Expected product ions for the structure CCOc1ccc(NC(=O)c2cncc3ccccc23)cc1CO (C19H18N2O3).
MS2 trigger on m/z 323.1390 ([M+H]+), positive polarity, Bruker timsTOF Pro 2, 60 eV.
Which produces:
| mz | rel. int. [%] |
| ---: | ---: |
| 77.0393 | 6 |
| 101.0391 | 8 |
| 102.0466 | 8 |
| 103.0543 | 6 |
| 128.0498 | 100 |
| 129.0573 | 66 |
| 156.0451 | 10 |
| 204.0810 | 3 |
| 218.0857 | 3 |
CCS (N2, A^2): 175.8
